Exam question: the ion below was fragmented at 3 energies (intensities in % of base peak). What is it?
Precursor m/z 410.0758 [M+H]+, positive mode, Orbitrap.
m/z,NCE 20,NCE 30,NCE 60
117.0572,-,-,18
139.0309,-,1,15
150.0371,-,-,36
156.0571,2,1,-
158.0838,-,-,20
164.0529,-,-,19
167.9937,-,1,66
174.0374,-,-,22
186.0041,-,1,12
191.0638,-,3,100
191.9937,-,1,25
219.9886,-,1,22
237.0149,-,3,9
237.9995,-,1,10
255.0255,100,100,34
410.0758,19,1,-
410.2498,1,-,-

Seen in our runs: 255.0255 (C10H11N2O2S2+) tops the low-energy scan, 191.0638 (C10H11N2S+) tops the high-energy scan.
{"fragments": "255.0255 C10H11N2O2S2+, 237.9995 C10H8NO2S2+, 191.0638 C10H11N2S+, 186.0041 C7H8NOS2+, 174.0374 C10H8NS+, 167.9937 C7H6NS2+, 150.0371 C8H8NS+, 139.0309 C8H8Cl+", "formula": "C18H20ClN3O2S2", "smiles": "Cc1sc(C)c(-c2cc(C)[nH]n2)c1S(=O)(=O)NCCc1ccc(Cl)cc1", "name": "N-[2-(4-CHLOROPHENYL)ETHYL]-2,5-DIMETHYL-4-(3-METHYL-1H-PYRAZOL-5-YL)THIOPHENE-3-SULFONAMIDE"}
